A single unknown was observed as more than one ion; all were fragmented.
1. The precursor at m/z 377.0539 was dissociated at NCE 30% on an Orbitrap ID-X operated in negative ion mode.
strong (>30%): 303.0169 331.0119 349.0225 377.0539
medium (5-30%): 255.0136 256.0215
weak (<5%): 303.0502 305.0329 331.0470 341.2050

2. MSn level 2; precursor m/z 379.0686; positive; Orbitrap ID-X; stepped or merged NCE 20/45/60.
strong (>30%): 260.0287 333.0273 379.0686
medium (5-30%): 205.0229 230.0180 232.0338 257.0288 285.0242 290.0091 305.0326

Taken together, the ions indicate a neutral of 378.0612 from 377.0539 as [M-H]-; 378.0613 from 379.0686 as [M+H]+.
- Identify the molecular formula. C16H15FN4O2S2
- What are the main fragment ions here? from the [M-H]- precursor, 349.0225 C14H10FN4O2S2-, 331.0119 C14H8FN4OS2-, 303.0169 C13H8FN4S2-, 256.0215 C9H10N3O2S2-, 255.0136 C12H4FN4S-
- Elucidated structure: CCOC(=O)c1sc2nc(SC)nc(Nc3ccc(F)cc3)c2c1N
